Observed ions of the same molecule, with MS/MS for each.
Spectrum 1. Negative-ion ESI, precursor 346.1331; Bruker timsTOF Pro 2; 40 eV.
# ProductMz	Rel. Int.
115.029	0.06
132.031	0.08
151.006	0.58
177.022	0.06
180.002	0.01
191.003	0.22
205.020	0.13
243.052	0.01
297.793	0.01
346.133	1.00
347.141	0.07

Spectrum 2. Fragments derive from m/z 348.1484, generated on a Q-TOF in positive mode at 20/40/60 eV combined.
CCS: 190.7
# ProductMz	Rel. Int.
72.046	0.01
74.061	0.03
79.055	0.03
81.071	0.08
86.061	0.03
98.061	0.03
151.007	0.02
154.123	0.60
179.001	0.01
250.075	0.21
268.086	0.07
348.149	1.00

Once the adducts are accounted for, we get 347.1404 from 346.1331 as [M-H]-; 347.1411 from 348.1484 as [M+H]+.
{"formula": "C18H22ClN3O2", "fragments": "from the [M-H]- precursor, 191.003 C9H4ClN2O-, 177.022 C9H6ClN2-, 151.006 C7H4ClN2-, 115.029 C7H3N2-", "smiles": "N#Cc1ccc(NC(=O)CCN2CCOCC23CCCC3)cc1Cl"}
